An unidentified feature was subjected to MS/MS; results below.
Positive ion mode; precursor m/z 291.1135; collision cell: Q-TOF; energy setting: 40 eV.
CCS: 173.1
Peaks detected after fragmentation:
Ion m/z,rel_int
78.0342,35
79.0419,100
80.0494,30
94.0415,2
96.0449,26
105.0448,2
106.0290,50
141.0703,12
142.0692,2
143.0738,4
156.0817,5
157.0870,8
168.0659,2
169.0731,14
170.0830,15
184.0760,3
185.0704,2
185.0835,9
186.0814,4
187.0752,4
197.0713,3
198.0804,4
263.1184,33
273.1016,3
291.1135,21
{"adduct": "[M+H]+", "neutral_mass": "290.1055", "precursor_ion": "C18H15N2O2+", "fragments": "263.1184 C17H15N2O+; 185.0835 C12H11NO+; 170.0830 C11H10N2+; 141.0703 C11H9+; 106.0290 C6H4NO+; 80.0494 C5H6N+; 79.0419 C5H5N+; 78.0342 C5H4N+", "formula": "C18H14N2O2", "smiles": "O=C(Nc1cccc(Oc2ccccc2)c1)c1ccncc1"}
